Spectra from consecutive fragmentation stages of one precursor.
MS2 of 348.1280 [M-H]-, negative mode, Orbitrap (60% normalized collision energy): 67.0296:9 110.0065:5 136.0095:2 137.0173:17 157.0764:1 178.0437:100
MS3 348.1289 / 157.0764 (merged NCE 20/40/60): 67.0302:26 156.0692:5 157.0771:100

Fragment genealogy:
C19H18N5S-, minus C9H9N3S gives C10H9N2-
Give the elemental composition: C19H19N5S. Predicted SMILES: Cc1nc(NCc2ccccc2Cn2ccnc2)c2c(C)csc2n1.
